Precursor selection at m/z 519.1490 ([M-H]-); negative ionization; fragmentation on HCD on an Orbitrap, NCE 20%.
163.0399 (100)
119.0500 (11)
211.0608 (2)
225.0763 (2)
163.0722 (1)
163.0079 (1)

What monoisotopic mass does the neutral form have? 520.1581. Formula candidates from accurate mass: C30H21F5N2O (-2.2 ppm), C25H28O12 (-3.5 ppm), C21H31F2N4O3PS2 (+3.7 ppm), C17H30ClFN4O11 (-4.0 ppm); 254 CHNOPSFCl formulas within 5 ppm. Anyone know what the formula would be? C25H28O12. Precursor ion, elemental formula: C25H27O12-. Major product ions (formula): 163.0399 C9H7O3-; 119.0500 C8H7O-. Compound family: Tannins / Hydrolyzable tannins. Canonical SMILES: COc1cc(C(=O)OCC2OC(Oc3ccccc3C=CC(=O)O)C(O)C(O)C2O)cc(OC)c1OC.
